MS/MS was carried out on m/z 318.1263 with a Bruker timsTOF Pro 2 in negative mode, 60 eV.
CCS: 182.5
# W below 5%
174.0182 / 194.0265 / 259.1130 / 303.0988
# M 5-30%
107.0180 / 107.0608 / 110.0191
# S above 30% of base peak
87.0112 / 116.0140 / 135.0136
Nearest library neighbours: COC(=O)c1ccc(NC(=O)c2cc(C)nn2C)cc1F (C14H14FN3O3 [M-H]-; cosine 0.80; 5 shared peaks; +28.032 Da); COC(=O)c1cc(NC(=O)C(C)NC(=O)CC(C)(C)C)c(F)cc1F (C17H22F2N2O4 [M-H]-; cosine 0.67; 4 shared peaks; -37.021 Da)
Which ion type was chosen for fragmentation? [M-H]-
Monoisotopic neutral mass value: 319.1332
Candidate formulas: C16H18FN3O3 (+1.1 ppm), C11H22ClN7S (-3.2 ppm), C13H25ClF3NS (-3.9 ppm), C8H23ClFN7OS (-6.8 ppm), C11H24F2NO5P (-7.6 ppm); 43 CHNOPSFCl formulas within 10 ppm
What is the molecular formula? C16H18FN3O3
Peak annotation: 116.0140 C7H2NO-, 107.0180 C6H2FN-, 87.0112 C6HN-
Anyone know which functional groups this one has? ester; amide; methoxy; benzene ring; pyrazole; aryl fluoride
Translate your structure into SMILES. COC(=O)c1ccc(NC(=O)c2cc(C(C)C)nn2C)cc1F
